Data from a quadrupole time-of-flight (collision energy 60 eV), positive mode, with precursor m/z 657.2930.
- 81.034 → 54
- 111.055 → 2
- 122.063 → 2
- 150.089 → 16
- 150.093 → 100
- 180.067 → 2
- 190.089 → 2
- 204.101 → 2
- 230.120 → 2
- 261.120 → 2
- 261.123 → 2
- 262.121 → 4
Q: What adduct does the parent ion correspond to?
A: [2M+H]+
Q: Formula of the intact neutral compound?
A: C18H20N2O4
Q: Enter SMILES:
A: CCOc1ccc(N2CC(C(=O)NCc3ccco3)CC2=O)cc1
Q: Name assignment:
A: 1-(4-ethoxyphenyl)-N-[(furan-2-yl)methyl]-5-oxopyrrolidine-3-carboxamide
